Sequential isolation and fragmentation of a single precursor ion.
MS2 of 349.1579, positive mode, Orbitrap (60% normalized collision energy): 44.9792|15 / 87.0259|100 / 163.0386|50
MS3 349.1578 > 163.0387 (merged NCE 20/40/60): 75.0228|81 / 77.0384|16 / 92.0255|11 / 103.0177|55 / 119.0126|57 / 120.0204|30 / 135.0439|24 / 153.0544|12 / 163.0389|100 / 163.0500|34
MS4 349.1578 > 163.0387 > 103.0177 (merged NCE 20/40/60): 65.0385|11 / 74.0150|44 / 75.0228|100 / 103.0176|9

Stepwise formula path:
C18H25N2O3S+ -(C9H18N2S)-> C9H7O3+ -(C2H4O2)-> C7H3O+
What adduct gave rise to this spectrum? [M+H]+. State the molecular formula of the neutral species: C18H24N2O3S. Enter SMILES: COC(=O)c1ccc(C(=O)N2CCCN(C3CCSC3)CC2)cc1.
